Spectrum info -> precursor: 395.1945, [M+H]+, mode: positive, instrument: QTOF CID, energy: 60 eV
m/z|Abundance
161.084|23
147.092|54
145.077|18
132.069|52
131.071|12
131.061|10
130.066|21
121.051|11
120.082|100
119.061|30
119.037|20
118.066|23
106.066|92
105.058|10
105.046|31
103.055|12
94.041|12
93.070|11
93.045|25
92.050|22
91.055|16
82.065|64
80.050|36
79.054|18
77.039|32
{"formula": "C19H22N8O2", "smiles": "NC(=O)CCN(C(=O)C1CCN(c2ccc3nnnn3n2)CC1)c1ccccc1"}
